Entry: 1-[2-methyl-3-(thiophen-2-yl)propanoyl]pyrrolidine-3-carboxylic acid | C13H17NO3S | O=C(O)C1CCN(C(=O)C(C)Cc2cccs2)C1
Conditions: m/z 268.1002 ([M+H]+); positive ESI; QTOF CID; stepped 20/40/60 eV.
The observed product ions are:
97.0114/100 C5H5S+
125.0425/59 C7H9S+
116.0712/59 C5H10NO2+
268.1006/33 C13H18NO3S+
98.0605/19 C5H8NO+
126.0923/5 C7H12NO+
153.0370/4 C8H9OS+
91.0549/3
CCS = 155.4
